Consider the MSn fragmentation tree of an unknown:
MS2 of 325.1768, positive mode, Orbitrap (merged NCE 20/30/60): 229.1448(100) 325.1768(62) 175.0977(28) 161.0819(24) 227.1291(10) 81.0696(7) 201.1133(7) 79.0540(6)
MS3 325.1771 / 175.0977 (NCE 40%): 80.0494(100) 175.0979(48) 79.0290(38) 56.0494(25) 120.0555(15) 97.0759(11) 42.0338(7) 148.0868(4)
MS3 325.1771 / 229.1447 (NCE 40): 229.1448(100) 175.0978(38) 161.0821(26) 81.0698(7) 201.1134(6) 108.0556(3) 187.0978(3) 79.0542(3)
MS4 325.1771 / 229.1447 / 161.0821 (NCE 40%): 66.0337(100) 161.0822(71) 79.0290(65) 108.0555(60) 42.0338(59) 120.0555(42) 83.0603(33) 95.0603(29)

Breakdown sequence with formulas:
C17H21N6O+, minus C8H10N2O gives C9H11N4+
C17H21N6O+, minus C4H4N2O gives C13H17N4+, minus C5H8 gives C8H9N4+
Ionized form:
[M+H]+
What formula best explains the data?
C17H20N6O
In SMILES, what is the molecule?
Cc1cc(N2CCCC(COc3ncccn3)C2)n2nccc2n1
